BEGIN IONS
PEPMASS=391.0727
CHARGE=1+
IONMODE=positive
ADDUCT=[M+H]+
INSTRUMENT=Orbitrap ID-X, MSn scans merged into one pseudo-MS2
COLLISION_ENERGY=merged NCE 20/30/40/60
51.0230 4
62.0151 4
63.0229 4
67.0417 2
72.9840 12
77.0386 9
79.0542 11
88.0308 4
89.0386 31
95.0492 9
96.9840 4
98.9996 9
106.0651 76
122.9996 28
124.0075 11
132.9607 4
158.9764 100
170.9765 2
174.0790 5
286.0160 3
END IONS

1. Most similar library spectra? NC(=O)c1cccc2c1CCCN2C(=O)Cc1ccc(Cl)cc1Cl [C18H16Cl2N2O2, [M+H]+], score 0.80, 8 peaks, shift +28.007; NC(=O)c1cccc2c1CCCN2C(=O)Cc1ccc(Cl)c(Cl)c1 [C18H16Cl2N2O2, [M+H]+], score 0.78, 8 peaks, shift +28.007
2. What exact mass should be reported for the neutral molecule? 390.0650
3. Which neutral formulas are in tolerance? C13H13ClF2N6O4 (-0.2 ppm), C18H16Cl2N4O2 (+1.0 ppm), C22H15FN2S2 (-1.7 ppm), C16H12ClFN6O3 (+2.8 ppm), C16H20ClFN2O2S2 (+4.0 ppm); 106 CHNOPSFCl formulas within 5 ppm
4. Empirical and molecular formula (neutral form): C18H16Cl2N4O2
5. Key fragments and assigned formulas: 158.9764 C7H5Cl2+; 106.0651 C7H8N+; 89.0386 C7H5+
6. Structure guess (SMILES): Cc1c(C(=O)Nc2ccc(CO)cc2)nnn1Cc1ccc(Cl)c(Cl)c1
7. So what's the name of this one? SCD inhibitor 1
